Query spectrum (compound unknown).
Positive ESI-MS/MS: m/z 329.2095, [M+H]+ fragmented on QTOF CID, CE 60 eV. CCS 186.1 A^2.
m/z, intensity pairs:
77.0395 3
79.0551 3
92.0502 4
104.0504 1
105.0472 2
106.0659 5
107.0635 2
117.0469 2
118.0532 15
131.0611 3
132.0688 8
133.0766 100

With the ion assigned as [M+H]+, the free molecule has mass 329.2095 - 1.0073 = 328.2022.
Formula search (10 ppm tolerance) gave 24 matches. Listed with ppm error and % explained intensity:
C14H25FN6O2 -0.2 ppm, 95%
C15H29N4O2P -1.8 ppm, 97%
C17H24N6O +3.2 ppm, 96%
C12H30FN4O3P -5.3 ppm, 18%
C14H28N6OS -7.0 ppm, 94%
Result: C17H24N6O (+3.2 ppm, RDBE 9). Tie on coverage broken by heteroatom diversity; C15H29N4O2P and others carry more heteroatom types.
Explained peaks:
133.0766 C8H9N2+, loss of C9H16N4O
132.0688 C8H8N2+, loss of C9H17N4O
118.0532 C7H6N2+, loss of C10H19N4O
106.0659 C7H8N+, loss of C10H17N5O
92.0502 C6H6N+, loss of C11H19N5O
What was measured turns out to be Cc1c(CNC2CCCCC2n2cc(CO)nn2)cc(C#N)n1C, i.e. C17H24N6O.
The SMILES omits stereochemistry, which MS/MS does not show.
